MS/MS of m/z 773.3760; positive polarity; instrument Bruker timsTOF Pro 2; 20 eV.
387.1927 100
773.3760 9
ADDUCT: [2M+H]+
FORMULA: C21H26N2O5
PRECURSOR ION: C42H53N4O10+
